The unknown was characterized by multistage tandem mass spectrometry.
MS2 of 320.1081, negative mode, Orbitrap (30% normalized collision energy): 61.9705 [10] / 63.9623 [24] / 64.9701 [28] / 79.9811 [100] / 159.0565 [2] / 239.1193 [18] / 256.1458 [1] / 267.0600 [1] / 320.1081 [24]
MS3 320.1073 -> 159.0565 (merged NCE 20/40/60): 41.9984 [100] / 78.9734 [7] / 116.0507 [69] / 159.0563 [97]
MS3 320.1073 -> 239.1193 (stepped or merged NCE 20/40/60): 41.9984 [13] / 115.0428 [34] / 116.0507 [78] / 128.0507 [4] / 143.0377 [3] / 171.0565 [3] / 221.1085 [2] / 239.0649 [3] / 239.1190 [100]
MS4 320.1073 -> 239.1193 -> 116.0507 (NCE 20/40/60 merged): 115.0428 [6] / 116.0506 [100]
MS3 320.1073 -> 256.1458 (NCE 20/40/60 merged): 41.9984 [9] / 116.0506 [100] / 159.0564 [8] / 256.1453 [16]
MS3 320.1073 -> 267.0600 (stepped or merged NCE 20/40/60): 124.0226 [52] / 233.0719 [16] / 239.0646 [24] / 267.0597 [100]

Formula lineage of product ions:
C15H18N3O3S- -(C6H11NO2S)-> C9H7N2O-
C15H18N3O3S- -(H3NO2S)-> C15H15N2O- -(C7H9NO)-> C8H6N-
C15H18N3O3S- -(H7NO2)-> C15H11N2OS-
adduct	[M-H]-
formula	C15H19N3O3S
smiles	NS(=O)(=O)CC1CCCN(C(=O)c2cc3ccccc3[nH]2)C1
